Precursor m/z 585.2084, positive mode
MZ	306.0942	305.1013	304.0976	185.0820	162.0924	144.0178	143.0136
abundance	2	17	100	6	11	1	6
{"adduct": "[2M+Na]+", "formula": "C14H19NO3S", "fragments": "304.0976 C14H19NNaO3S+, 162.0924 C10H12NO+, 143.0136 C4H8NaO2S+", "smiles": "Cc1cc(C)c2c(c1)N(S(=O)(=O)C1(C)CC1)CCO2", "instrument": "Bruker timsTOF Pro 2", "collision_energy": "40 eV", "ccs": "220.7"}
